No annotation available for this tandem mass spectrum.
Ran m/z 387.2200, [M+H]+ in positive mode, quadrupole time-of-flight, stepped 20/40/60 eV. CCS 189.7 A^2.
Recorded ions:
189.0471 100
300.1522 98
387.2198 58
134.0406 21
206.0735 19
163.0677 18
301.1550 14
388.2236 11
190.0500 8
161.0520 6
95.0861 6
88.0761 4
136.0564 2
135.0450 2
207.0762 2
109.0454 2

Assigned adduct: [M+H]+. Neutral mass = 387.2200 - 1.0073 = 386.2127 Da.
68 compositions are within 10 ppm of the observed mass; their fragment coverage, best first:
C21H27FN4O2 +2.4 ppm, 91%
C22H31N2O2P +1.1 ppm, 81%
C15H35ClN4O3S +2.3 ppm, 80%
C21H27FN4O2 accounts for m/z 109.0454 as C7H6F+, something the runner-up C22H31N2O2P cannot do.
Of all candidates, C21H27FN4O2 explains the product ions best (+2.4 ppm, RDBE 10).
My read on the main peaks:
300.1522 C17H19FN3O+, loss of morpholine (C4H9NO)
206.0735 C10H9FN3O+, loss of C11H19NO
189.0471 C10H6FN2O+, loss of C11H22N2O
163.0677 C9H8FN2+, loss of C12H20N2O2
161.0520 C9H6FN2+, loss of C12H22N2O2
95.0861 C7H11+, loss of C14H17FN4O2
88.0761 C4H10NO+, loss of C17H18FN3O
Each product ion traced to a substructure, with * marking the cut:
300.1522 *C1(CNC(=O)c2cncn2-c2ccc(F)cc2)CCCCC1
206.0735 *NC(=O)c1cncn1-c1ccc(F)cc1
189.0471 *C(=O)c1cncn1-c1ccc(F)cc1
163.0677 *c1cncn1-c1ccc(F)cc1
Taken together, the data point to O=C(NCC1(N2CCOCC2)CCCCC1)c1cncn1-c1ccc(F)cc1 (C21H27FN4O2).
